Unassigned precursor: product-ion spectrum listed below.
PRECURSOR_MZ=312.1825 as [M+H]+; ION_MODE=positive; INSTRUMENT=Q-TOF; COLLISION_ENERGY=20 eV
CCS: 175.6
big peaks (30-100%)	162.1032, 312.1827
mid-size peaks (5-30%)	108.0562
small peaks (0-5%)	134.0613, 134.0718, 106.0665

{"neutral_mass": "311.1746", "precursor_ion": "C17H22N5O+", "fragments": "162.1032 C9H12N3+; 108.0562 C5H6N3+", "formula": "C17H21N5O", "rdbe": "10", "groups": "amide, pyridine, piperidine, pyrimidine", "smiles": "Cc1cnc(C(=O)NC2CCN(c3ncccn3)CC2)c(C)c1"}
